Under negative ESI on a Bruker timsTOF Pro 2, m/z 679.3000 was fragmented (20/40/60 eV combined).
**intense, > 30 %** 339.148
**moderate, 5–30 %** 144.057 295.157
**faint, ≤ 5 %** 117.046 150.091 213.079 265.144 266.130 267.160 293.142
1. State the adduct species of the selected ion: [2M-H]-
2. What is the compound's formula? C18H20N4O3
3. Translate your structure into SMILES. C1CCC2C(C1)CC(C(=O)O)N2C(=O)c1ccc(-n2cncn2)cc1
4. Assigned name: 1-[4-(1H-1,2,4-triazol-1-yl)benzoyl]-octahydro-1H-indole-2-carboxylic acid
